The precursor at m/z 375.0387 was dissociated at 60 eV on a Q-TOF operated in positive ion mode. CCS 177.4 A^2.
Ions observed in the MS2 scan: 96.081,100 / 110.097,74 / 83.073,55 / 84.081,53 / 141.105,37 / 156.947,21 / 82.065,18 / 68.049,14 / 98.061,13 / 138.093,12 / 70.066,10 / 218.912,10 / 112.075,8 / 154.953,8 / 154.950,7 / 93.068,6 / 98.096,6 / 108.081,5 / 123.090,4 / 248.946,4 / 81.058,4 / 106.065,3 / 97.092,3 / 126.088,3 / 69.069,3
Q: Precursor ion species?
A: [M+H]+
Q: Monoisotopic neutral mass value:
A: 374.0300
Q: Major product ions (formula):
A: 138.093 C8H12NO+, 110.097 C7H12N+, 98.061 C5H8NO+, 96.081 C6H10N+, 84.081 C5H10N+, 83.073 C5H9N+, 82.065 C5H8N+, 68.049 C4H6N+
Q: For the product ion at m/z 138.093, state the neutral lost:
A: C6H8BrNO2S
Q: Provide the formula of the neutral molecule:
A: C14H19BrN2O3S
Q: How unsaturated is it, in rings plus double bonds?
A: 6
Q: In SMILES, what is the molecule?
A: NC(=O)C1CCCN(CCS(=O)(=O)c2ccc(Br)cc2)C1
